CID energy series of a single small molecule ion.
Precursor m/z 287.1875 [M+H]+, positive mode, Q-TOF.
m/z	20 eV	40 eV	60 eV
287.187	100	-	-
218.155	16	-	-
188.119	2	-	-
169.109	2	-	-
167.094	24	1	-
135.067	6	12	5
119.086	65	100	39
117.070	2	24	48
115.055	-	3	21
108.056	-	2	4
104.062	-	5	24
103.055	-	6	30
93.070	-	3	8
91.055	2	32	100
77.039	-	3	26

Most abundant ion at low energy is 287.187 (C16H23N4O+); at high energy it is 91.055 (C7H7+).
1. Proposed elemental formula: C16H22N4O
2. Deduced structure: CCc1ccccc1CN1CC(OC)CC1c1ncn[nH]1
